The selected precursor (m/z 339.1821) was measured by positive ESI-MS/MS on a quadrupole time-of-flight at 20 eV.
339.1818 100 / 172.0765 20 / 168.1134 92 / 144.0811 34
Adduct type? [M+H]+. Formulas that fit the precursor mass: C10H24FN8O2P (+1.3 ppm), C19H22N4O2 (+1.6 ppm), C17H32Cl2O2 (-9.2 ppm), C19H27FO2S (+9.6 ppm); 38 CHNOPSFCl formulas within 10 ppm. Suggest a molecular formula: C19H22N4O2. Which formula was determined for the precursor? C19H23N4O2+. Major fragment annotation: 172.0765 C11H10NO+; 168.1134 C8H14N3O+; 144.0811 C10H10N+. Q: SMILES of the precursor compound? Cc1nc(C2CCCN(C(=O)Cc3c[nH]c4cccc(C)c34)C2)no1. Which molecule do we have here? 1-[3-(5-methyl-1,2,4-oxadiazol-3-yl)piperidin-1-yl]-2-(4-methyl-1H-indol-3-yl)ethan-1-one.
